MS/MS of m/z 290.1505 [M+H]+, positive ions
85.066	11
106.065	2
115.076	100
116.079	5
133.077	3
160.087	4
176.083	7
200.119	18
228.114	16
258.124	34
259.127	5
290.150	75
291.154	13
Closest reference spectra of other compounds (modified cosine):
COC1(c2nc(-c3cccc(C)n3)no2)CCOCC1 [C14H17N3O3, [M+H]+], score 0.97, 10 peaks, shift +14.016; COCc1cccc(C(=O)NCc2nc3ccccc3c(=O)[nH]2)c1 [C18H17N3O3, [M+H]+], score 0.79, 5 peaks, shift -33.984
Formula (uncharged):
C15H19N3O3
Substructures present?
methoxy, pyridine
Translate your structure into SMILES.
CCc1ccnc(-c2noc(C3(OC)CCOCC3)n2)c1
Which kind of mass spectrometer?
Bruker timsTOF Pro 2
Which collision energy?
20 eV
Collision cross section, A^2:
173.4
